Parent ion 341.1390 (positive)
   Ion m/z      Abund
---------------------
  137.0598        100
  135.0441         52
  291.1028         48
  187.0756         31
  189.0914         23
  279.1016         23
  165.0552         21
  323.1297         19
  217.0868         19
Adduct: [M+H-H2O]+
Candidate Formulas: C11H24FN4O6P (+1.5 ppm), C20H22O6 (+1.8 ppm), C16H26F4S2 (+3.0 ppm); 40 CHNOPSFCl formulas within 5 ppm
Formula: C20H22O6
Precursor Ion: C20H21O5+
Fragments: 291.1028 C19H15O3+; 137.0598 C8H9O2+; 135.0441 C8H7O2+
Rdbe: 10
Class: Lipids and lipid-like molecules > Fatty Acyls > Fatty acid esters
Np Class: Terpenoids; Sesquiterpenoids; Guaiane sesquiterpenoids
Smiles: C=C1C(=O)OC2C3C(C)=CC(=O)C3=C(C)C(OC(=O)C(C)=CC)C(O)C12
Name: Deoxypumilin
Instrument: Orbitrap ID-X
Collision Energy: NCE 30
